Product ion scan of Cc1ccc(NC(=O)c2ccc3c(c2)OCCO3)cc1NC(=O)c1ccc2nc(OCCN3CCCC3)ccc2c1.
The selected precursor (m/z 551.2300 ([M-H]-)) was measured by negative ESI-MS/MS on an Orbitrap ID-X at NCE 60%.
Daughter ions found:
HIGH [above 30% of base peak]: 318.0870 [C18H12N3O3-] 309.0869 [C17H13N2O4-] 281.0558 [C15H9N2O4-] 144.0450 [C9H6NO-] 143.0373 105.0216. MID [5-30%]: 454.1401 [C26H20N3O5-] 438.1090 [C25H16N3O5-] 426.1086 [C24H16N3O5-] 424.1289 [C25H18N3O4-] 415.1757 [C24H23N4O3-] 262.0975 [C16H12N3O-] 255.0766 [C14H11N2O3-] 254.0684 [C14H10N2O3-] 173.0350 [C9H5N2O2-] 109.0290 [C6H5O2-] 107.0135 [C6H3O2-] 81.0341 [C5H5O-] 69.0340 [C4H5O-].
